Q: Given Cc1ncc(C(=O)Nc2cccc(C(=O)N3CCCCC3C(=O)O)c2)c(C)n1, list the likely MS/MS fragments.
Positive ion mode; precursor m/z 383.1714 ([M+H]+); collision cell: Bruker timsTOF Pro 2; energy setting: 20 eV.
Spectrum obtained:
strong (>30%): 254.0930 383.1724
medium (5-30%): 337.1666 84.0810
weak (<5%): 272.1042 365.1631
Collision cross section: 184.5
